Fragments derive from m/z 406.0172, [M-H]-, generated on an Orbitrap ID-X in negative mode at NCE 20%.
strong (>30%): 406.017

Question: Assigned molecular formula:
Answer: C16H8ClF6N3O
